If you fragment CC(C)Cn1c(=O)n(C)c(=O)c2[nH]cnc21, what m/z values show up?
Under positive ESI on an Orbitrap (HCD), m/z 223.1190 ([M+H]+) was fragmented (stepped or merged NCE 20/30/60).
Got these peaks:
(55.029,8)
(57.070,3) (C4H9+)
(82.040,6)
(110.035,79)
(128.045,2)
(167.056,100) (C6H7N4O2+)
(223.119,67) (C10H15N4O2+)
